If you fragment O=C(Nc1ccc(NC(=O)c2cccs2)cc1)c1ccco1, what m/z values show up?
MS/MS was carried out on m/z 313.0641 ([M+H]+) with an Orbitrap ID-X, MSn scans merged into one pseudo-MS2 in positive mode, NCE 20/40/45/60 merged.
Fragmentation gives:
82.9949: 13% "C4H3S+"
85.0103: 3% "C4H5S+"
95.0125: 36% "C5H3O2+"
110.9897: 100% "C5H3OS+"
201.0658: 10% "C11H9N2O2+"
217.0430: 2% "C11H9N2OS+"
229.0609: 3% "C12H9N2O3+"
295.0537: 3% "C16H11N2O2S+"
313.0640: 80% "C16H13N2O3S+"
